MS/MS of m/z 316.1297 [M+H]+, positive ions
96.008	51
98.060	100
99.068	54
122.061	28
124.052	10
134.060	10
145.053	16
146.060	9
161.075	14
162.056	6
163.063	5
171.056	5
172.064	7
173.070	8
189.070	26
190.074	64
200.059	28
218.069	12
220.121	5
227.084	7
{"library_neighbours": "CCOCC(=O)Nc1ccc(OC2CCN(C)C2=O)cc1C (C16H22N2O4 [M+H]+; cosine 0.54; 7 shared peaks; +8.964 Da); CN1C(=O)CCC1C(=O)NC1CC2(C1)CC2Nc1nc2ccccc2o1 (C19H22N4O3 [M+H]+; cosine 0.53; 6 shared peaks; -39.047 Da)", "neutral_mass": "315.1219", "candidate_formulas": "C16H17N3O4 (+1.6 ppm), C16H20ClF2NO (+7.2 ppm), C11H15F2N7O2 (-9.9 ppm); 43 CHNOPSFCl formulas within 10 ppm", "formula": "C16H17N3O4", "fragments": "190.074 C10H10N2O2+, 122.061 C7H8NO+, 99.068 C5H9NO+, 98.060 C5H8NO+, 96.008 C4H2NO2+", "smiles": "Cc1cc(OC2CCN(C)C2=O)ccc1NC(=O)c1cocn1", "instrument": "Bruker timsTOF Pro 2", "collision_energy": "40 eV", "ccs": "167.4"}
